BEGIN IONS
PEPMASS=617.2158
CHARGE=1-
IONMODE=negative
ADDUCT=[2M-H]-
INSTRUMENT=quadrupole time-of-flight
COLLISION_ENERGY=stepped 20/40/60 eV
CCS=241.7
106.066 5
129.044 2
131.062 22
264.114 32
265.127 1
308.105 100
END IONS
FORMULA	C17H15N3O3
PRECURSOR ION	C34H29N6O6-
FRAGMENTS	308.105 C17H14N3O3-, 264.114 C16H14N3O-, 131.062 C8H7N2-, 106.066 C7H8N-
SMILES	Cc1cc(NC(=O)Cc2c[nH]c3ncccc23)ccc1C(=O)O
